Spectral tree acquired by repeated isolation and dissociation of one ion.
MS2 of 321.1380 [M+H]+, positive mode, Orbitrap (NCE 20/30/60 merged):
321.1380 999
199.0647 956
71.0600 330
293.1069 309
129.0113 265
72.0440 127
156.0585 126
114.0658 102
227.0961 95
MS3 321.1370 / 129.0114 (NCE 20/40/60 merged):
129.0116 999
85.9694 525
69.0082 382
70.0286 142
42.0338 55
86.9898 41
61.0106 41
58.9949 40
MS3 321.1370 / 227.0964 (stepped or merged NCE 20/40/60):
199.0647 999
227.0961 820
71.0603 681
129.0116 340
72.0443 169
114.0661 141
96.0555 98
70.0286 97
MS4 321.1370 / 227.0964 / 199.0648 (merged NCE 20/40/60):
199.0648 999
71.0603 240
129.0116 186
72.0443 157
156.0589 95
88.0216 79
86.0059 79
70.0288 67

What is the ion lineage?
C15H21N4O2S+, minus C6H6O gives C9H15N4OS+, minus C2H4 gives C7H11N4OS+
Question: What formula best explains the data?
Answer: C15H20N4O2S
Question: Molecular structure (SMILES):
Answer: CCOc1nc(SCCOc2ccccc2)nc(N(C)C)n1
